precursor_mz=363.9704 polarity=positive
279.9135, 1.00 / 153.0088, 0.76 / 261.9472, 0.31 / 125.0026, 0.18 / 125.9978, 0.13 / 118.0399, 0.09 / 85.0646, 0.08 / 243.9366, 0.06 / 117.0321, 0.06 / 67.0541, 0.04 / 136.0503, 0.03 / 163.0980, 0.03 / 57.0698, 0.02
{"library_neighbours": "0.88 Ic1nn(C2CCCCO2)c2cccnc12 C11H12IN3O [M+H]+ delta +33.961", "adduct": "[M+H]+", "neutral_mass": "362.9635", "formula": "C11H11ClIN3O", "smiles": "c1cc(Cl)nc2c(I)nn(C3CCCCO3)c12", "instrument": "Orbitrap ID-X", "collision_energy": "NCE 60"}
